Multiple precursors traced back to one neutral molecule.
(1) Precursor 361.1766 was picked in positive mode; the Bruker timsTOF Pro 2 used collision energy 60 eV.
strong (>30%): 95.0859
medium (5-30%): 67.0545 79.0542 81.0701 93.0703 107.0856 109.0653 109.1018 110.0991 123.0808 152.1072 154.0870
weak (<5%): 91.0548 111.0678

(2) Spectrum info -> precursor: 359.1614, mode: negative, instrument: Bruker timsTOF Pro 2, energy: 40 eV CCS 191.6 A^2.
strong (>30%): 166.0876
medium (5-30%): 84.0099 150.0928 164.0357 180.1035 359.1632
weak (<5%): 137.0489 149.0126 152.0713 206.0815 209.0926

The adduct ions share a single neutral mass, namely 360.1693 from 361.1766 as [M+H]+, 360.1687 from 359.1614 as [M-H]-.
1. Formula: C19H24N2O5
2. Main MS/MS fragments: from the [M+H]+ precursor, 123.0808 C8H11O+, 109.1018 C8H13+, 95.0859 C7H11+, 81.0701 C6H9+, 67.0545 C5H7+
3. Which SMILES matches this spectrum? COc1cc(NC(=O)CN2C(=O)CC3(CCCCC3)C2=O)cc(OC)c1
4. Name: N-(3,5-dimethoxyphenyl)-2-{1,3-dioxo-2-azaspiro[4.5]decan-2-yl}acetamide
